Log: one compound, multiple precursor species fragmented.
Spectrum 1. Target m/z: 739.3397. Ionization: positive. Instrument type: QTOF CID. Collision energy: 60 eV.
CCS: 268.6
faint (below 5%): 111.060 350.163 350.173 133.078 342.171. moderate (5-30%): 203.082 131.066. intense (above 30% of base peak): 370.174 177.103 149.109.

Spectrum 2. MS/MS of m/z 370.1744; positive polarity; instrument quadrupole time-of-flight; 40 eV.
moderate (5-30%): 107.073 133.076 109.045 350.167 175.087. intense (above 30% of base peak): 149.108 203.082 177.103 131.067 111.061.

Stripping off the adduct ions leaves 369.1662 from 739.3397 as [2M+H]+, 369.1671 from 370.1744 as [M+H]+.
Question: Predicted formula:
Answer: C18H22F3N3O2
Question: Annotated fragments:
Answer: from the [2M+H]+ precursor, 370.174 C18H23F3N3O2+; 131.066 C7H9F2+; 111.060 C7H8F+
Question: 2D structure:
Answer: FC(F)(F)C(NC(=O)c1ccc2c(c1)NC(=O)C(C)N2C)C1CCCC1
